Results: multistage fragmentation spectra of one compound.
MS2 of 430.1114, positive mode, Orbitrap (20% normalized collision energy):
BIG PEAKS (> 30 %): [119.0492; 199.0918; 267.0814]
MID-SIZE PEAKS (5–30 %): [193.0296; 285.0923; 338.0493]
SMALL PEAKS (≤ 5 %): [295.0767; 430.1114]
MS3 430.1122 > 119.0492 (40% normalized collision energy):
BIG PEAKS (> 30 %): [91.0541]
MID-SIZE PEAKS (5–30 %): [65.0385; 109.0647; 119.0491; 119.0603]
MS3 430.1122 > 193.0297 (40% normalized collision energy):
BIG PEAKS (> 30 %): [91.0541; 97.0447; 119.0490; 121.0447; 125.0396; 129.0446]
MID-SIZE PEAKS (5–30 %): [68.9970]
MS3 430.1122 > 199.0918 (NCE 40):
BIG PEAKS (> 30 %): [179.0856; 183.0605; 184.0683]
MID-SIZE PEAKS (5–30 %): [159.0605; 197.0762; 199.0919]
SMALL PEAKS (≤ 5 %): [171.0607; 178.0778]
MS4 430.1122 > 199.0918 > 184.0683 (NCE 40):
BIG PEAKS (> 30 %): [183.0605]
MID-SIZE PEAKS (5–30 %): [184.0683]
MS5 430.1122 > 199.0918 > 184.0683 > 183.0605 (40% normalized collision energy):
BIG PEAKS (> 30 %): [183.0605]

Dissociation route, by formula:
C22H21FNO5S+ -(C14H14FNO4S)-> C8H7O+
C22H21FNO5S+ -(C8H9NO5S)-> C14H12F+ -(CH3)-> C13H9F+ -(H)-> C13H8F+
Adduct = [M+H]+
Formula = C22H20FNO5S
Smiles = Cc1ccc(C(O)=C2C(=O)C(=O)N(C3CCS(=O)(=O)C3)C2c2ccccc2F)cc1
